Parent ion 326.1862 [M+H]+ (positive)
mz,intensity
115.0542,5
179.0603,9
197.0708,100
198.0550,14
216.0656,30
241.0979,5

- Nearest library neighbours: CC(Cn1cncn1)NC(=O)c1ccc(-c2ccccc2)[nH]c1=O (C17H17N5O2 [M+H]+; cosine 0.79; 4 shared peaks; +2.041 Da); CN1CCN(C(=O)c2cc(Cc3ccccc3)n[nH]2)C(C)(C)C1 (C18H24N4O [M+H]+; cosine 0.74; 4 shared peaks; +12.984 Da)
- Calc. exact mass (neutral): 325.1790
- Write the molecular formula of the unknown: C19H23N3O2
- What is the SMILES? CCN(CCNC(=O)c1ccc(-c2ccccc2)[nH]c1=O)C1CC1
- MS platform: Orbitrap ID-X
- Energy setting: 60% (normalized)
